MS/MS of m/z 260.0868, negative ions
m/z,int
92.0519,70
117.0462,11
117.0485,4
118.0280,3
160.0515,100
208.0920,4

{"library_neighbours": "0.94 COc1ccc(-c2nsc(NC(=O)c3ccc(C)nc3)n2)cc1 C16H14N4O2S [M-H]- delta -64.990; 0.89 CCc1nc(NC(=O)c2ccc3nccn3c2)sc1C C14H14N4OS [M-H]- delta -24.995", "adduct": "[M-H]-", "neutral_mass": "261.0936", "candidate_formulas": "C8H18F2NO4P (-0.3 ppm), C7H14F3N3O4 (+1.7 ppm), C13H15N3OS (+1.9 ppm), C14H16NO2P (+8.5 ppm), C15H13F2NO (-9.4 ppm); 23 CHNOPSFCl formulas within 10 ppm", "formula": "C13H15N3OS", "name": "N-(4-ethyl-5-methyl-1,3-thiazol-2-yl)-6-methylpyridine-3-carboxamide", "smiles": "c1(NC(=O)c2ccc(C)nc2)nc(CC)c(C)s1", "instrument": "Bruker timsTOF Pro 2", "collision_energy": "60 eV", "ccs": "165.2"}
